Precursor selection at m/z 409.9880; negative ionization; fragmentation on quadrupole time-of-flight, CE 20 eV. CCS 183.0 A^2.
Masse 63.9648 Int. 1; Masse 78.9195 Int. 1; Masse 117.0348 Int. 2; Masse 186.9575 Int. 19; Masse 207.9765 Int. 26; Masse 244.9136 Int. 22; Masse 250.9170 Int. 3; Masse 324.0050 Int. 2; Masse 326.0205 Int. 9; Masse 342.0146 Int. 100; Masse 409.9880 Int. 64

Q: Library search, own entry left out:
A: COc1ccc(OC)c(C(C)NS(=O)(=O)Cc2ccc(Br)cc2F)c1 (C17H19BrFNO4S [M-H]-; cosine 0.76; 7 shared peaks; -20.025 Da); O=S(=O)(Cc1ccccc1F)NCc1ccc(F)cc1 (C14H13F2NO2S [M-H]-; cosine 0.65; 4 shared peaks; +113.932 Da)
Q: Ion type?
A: [M-H]-
Q: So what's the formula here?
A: C17H15BrFNO3S
Q: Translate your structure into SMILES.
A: CC(NS(=O)(=O)Cc1ccc(Br)cc1F)c1cc2ccccc2o1
